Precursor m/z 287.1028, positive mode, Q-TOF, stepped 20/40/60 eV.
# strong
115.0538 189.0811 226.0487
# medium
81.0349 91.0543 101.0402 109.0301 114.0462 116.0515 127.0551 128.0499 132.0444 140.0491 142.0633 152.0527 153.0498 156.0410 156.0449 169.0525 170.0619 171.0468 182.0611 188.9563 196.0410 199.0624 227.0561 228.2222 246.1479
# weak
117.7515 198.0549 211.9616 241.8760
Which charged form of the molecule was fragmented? [M+H]+
Molecular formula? C15H14N2O4
Suggested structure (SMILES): c1(COc2cccc(C#N)c2)ccoc1C(=O)N(C)OC
Best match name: 3-[(3-cyanophenoxy)methyl]-N-methoxy-N-methylfuran-2-carboxamide
